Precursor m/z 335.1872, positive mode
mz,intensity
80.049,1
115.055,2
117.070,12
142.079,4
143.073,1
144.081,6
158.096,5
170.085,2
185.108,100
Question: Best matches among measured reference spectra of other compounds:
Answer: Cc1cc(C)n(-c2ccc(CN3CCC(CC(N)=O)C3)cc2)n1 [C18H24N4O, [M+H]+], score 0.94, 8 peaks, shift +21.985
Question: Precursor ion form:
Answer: [M+H]+
Question: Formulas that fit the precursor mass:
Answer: C20H22N4O (+1.7 ppm), C12H26N6O3S (+3.6 ppm), C16H30O5S (-4.4 ppm), C12H26F4N4S (-4.5 ppm), C14H24F2N4O3 (-5.2 ppm); 33 CHNOPSFCl formulas within 10 ppm
Question: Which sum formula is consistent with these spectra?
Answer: C20H22N4O
Question: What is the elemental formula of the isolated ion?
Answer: C20H23N4O+
Question: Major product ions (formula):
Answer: 185.108 C12H13N2+
Question: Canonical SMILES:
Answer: CNC(=O)c1ccccc1NCc1ccc(-n2nc(C)cc2C)cc1
Question: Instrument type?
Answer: Bruker timsTOF Pro 2
Question: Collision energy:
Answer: 40 eV
Question: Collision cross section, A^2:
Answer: 173.2
